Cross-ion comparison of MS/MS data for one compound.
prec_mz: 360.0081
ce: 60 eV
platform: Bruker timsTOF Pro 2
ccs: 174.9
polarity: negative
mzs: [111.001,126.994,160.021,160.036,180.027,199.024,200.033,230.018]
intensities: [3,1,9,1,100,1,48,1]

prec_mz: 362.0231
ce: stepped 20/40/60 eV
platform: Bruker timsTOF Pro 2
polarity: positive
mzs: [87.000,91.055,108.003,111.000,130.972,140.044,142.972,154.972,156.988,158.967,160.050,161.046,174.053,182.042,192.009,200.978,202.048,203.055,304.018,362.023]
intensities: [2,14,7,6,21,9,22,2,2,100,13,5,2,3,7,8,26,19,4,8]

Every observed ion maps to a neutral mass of 361.0154 from 360.0081 as [M-H]-; 361.0158 from 362.0231 as [M+H]+.
1. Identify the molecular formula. C15H11ClF3NO2S
2. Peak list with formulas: from the [M+H]+ precursor, 202.048 C9H7F3NO+, 200.978 C8H6ClO2S+, 142.972 C6H4ClS+, 130.972 C5H4ClS+, 111.000 C6H4Cl+
3. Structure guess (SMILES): O=C(CS(=O)c1ccc(Cl)cc1)Nc1ccc(C(F)(F)F)cc1
4. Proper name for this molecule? 2-(4-chlorobenzenesulfinyl)-N-[4-(trifluoromethyl)phenyl]acetamide
